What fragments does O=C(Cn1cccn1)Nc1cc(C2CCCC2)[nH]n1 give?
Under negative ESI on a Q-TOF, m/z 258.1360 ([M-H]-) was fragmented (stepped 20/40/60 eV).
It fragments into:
[258.1369,100] [C13H16N5O-] [176.0833,75] [C9H10N3O-] [150.1044,33] [C8H12N3-] [107.0259,14] [C5H3N2O-] [147.0437,4] [C7H5N3O-]
